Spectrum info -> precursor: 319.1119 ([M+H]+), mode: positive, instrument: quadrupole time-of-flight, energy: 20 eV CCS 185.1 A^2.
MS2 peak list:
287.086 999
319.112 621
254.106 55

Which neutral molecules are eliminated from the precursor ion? CH4O (methanol) to 287.086
Empirical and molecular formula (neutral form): C16H18N2O3S
State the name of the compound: 2-{2-[4-(methoxymethyl)thiophen-2-yl]ethenyl}-4-(propan-2-yl)pyrimidine-5-carboxylic acid
Compound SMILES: COCc1csc(C=Cc2ncc(C(=O)O)c(C(C)C)n2)c1
